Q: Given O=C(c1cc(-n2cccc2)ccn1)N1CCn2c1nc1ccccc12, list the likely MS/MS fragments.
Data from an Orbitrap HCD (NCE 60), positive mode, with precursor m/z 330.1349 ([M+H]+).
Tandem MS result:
65.0384 3
116.0493 11 C8H6N+
134.0600 12
142.0525 5 C9H6N2+
143.0603 21 C9H7N2+
161.0709 100
